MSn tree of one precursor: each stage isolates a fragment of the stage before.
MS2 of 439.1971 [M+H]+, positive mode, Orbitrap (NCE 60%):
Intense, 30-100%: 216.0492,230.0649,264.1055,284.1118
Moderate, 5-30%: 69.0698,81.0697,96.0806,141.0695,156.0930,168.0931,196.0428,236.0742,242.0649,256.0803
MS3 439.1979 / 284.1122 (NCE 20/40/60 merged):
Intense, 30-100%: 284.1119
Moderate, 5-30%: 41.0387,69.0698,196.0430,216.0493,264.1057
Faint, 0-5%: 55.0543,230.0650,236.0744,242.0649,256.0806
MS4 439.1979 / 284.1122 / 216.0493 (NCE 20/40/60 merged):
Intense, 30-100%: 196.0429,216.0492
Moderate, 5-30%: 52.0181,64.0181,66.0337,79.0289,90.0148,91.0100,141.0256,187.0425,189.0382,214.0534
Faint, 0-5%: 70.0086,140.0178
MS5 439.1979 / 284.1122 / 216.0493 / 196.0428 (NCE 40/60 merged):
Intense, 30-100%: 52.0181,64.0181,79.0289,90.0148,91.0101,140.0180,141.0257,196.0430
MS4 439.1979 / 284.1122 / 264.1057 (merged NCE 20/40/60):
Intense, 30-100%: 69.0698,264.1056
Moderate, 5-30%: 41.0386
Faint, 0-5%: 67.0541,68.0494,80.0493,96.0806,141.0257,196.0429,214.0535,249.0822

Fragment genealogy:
C19H23F4N8+, minus C7H10FN3 gives C12H13F3N5+, minus C5H8 gives C7H5F3N5+, minus FH gives C7H4F2N5+
C19H23F4N8+, minus C7H10FN3 gives C12H13F3N5+, minus FH gives C12H12F2N5+
Neutral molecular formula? C19H22F4N8. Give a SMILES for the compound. CCc1ncnc(N(C)CC2CCN(c3ccc4nnc(C(F)(F)F)n4n3)CC2)c1F.
